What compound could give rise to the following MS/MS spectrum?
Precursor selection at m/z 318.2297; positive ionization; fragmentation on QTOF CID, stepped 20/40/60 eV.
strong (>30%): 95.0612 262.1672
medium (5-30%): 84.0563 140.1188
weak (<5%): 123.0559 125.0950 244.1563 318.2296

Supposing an [M+H]+ ion, M works out to 318.2297 - 1.0073 = 317.2224 Da.
Against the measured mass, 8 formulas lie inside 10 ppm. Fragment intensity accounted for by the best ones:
C14H28FN5O2 -0.9 ppm, 98%
C15H32N3O2P -2.5 ppm, 98%
C17H27N5O +2.7 ppm, 100%
Coverage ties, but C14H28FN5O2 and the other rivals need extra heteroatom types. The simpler C17H27N5O is right (+2.7 ppm; RDBE 7).
Assign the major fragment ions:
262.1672 C13H20N5O+, loss of butene (C4H8)
244.1563 C13H18N5+, loss of C4H10O
140.1188 C7H14N3+, loss of C10H14N2O
123.0559 C6H7N2O+, loss of C11H21N3
95.0612 C5H7N2+, loss of C12H21N3O
Annotation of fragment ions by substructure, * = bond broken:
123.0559 *C(=O)Cc1cnn(C)c1
95.0612 *Cc1cnn(C)c1
Spectrum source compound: Cn1cc(CC(=O)Nc2cc(C(C)(C)C)nn2C(C)(C)C)cn1, C17H27N5O.
